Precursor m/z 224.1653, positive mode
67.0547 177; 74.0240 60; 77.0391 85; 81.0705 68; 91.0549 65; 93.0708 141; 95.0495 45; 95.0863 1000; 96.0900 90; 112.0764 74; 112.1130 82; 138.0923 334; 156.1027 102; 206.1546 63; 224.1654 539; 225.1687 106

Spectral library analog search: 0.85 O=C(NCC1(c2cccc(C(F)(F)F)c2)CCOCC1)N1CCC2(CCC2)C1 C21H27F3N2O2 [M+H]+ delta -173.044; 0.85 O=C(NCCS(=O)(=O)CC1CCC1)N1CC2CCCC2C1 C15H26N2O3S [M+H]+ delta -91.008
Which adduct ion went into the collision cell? [M+H-CH3OH]+
State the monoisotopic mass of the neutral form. 255.1834
Suggest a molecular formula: C14H25NO3
Assign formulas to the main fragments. 156.1027 C8H14NO2+, 138.0923 C8H12NO+, 95.0863 C7H11+, 93.0708 C7H9+, 67.0547 C5H7+
Suggested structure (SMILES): COC1(CC(=O)NCC2(CO)CCCC2)CCC1
Instrument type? Bruker timsTOF Pro 2
CE: 20/40/60 eV combined
Collision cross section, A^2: 153.4
